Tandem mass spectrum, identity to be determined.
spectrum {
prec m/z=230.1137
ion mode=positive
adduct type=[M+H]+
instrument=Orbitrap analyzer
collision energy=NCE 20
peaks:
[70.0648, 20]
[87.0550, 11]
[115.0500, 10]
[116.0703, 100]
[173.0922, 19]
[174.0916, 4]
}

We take [M+H]+, so the intact neutral weighs 230.1137 - 1.0073 = 229.1064 Da.
3 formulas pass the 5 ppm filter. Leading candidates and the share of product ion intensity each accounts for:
C9H15N3O4 +0.7 ppm, 98%
C7H17F2N3OS +1.7 ppm, 30%
C6H16FN3O5 -4.3 ppm, 0%
Fragment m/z 116.0703 (C5H10NO2+) is derivable from C9H15N3O4 only; C7H17F2N3OS lacks the atoms for it.
Most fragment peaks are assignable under C9H15N3O4, so it is kept (+0.7 ppm, RDBE 4).
Peak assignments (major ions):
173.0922 C7H13N2O3+, loss of C2H3NO
116.0703 C5H10NO2+, loss of C4H6N2O2
115.0500 C4H7N2O2+, loss of C5H9NO2
87.0550 C3H7N2O+, loss of C6H9NO3
70.0648 C4H8N+, loss of C5H8N2O4; pyrrolinium (proline/pyrrolidine immonium)
Fragment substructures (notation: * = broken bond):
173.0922 *NCC(=O)N1CCCC1C(=O)O
116.0703 *N1CCCC1C(=O)O
115.0500 *C(=O)CNC(=O)CN
87.0550 *CNC(=O)CN
Name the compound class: Amino acids, peptides, and analogues
This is H-Gly-Gly-Pro-OH (C9H15N3O4): NCC(=O)NCC(=O)N1CCCC1C(=O)O
